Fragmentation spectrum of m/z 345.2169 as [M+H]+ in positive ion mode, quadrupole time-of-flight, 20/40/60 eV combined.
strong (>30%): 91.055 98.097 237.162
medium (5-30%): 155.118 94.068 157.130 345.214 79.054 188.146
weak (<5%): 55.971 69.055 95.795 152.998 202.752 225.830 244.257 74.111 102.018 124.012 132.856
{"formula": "C20H28N2O3", "groups": "amide, benzene ring, piperidine", "smiles": "CC(=O)NCC1CCN(C(=O)C2CC(OCc3ccccc3)C2)CC1"}
